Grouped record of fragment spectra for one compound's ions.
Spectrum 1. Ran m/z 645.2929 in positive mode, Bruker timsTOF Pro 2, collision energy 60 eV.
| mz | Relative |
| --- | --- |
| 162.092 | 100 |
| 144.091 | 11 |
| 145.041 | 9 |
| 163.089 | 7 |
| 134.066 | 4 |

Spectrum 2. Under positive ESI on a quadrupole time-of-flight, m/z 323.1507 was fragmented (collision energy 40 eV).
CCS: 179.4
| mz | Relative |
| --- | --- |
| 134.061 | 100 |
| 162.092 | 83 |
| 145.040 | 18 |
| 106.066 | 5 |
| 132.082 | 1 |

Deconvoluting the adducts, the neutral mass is 322.1428 from 645.2929 as [2M+H]+; 322.1434 from 323.1507 as [M+H]+.
Question: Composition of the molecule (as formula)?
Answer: C18H18N4O2
Question: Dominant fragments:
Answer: from the [M+H]+ precursor, 162.092 C10H12NO+, 145.040 C8H5N2O+, 134.061 C8H8NO+, 106.066 C7H8N+
Question: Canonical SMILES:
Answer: O=C(NC1CCCOC1c1ccncc1)c1cn2ccccc2n1
Question: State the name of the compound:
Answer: N-[(2R,3S)-2-(pyridin-4-yl)oxan-3-yl]imidazo[1,2-a]pyridine-2-carboxamide
